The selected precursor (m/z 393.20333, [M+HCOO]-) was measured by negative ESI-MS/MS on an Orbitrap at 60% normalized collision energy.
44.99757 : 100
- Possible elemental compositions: C19H28N2O4 (+0.6 ppm), C9H26F2N8O4 (+1.8 ppm), C12H25F5N6 (-2.8 ppm), C22H27F3 (-3.9 ppm), C14H28F4N2O3 (+4.4 ppm); 15 CHNOPSFCl formulas within 5 ppm
- Molecular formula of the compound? C19H28N2O4
- Annotated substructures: methoxy; urea; benzene ring
- Structure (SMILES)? COc1ccc(C2(CNC(=O)NC3CCOCC3)CCOCC2)cc1
